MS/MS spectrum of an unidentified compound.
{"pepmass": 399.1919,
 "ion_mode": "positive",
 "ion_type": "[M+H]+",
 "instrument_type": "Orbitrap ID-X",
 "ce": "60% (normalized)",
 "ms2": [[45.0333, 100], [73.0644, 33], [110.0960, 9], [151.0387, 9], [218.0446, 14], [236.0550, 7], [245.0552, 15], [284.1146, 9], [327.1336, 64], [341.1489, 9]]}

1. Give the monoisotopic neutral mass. 398.1842
2. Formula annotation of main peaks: 341.1489 C19H21N2O4+, 327.1336 C18H19N2O4+, 284.1146 C16H16N2O3+, 245.0552 C12H9N2O4+, 73.0644 C4H9O+, 45.0333 C2H5O+
3. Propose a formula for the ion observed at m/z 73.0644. C4H9O+
4. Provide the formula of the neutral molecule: C22H26N2O5
5. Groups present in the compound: methoxy; benzene ring; pyrimidine
6. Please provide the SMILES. COCCCn1c(C2CCCCC2)nc2oc3cc(OC)ccc3c(=O)c2c1=O
